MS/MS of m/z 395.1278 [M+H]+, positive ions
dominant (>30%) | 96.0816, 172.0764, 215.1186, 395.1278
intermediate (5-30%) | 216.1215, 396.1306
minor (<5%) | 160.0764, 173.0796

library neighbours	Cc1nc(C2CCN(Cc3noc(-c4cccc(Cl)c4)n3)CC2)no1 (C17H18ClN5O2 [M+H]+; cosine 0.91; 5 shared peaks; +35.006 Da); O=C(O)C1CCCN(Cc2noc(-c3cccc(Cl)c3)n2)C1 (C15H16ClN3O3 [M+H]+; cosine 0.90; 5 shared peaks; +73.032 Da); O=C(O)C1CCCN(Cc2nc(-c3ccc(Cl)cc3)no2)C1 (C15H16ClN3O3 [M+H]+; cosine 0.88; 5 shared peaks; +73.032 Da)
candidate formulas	C21H19ClN4O2 (+2.2 ppm), C18H25ClF2O3S (+6.1 ppm), C23H22O4S (-8.5 ppm), C15H30Cl2FO4P (-9.5 ppm); 173 CHNOPSFCl formulas within 10 ppm
formula	C21H19ClN4O2
precursor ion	C21H20ClN4O2+
fragments	215.1186 C13H15N2O+; 172.0764 C11H10NO+; 96.0816 C6H10N+
groups	tertiary amine, benzene ring, piperidine, pyrimidine, aryl chloride
smiles	O=c1[nH]c(CN2CCC(c3nc4ccccc4o3)CC2)nc2ccc(Cl)cc12
name	2-{[4-(1,3-benzoxazol-2-yl)piperidin-1-yl]methyl}-6-chloro-3,4-dihydroquinazolin-4-one
instrument	Bruker timsTOF Pro 2
collision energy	20/40/60 eV combined
ccs	194.8
